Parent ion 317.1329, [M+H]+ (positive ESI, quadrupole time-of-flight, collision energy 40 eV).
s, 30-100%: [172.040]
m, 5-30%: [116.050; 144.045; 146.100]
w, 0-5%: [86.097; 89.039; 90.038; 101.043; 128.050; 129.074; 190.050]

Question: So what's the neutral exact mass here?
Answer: 316.1245
Question: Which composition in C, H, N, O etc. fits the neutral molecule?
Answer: C17H20N2O2S
Question: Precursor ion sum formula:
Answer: C17H21N2O2S+
Question: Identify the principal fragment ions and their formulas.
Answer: 172.040 C10H6NO2+; 146.100 C7H16NS+; 144.045 C9H6NO+; 128.050 C9H6N+; 116.050 C8H6N+
Question: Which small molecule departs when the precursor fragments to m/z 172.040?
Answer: C7H15NS
Question: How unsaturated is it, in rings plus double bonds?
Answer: 9
Question: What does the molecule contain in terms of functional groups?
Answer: amide, thioether, benzene ring, pyridine
Question: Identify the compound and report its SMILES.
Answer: CC(C)C1CN(C(=O)c2c[nH]c3ccccc3c2=O)CCS1
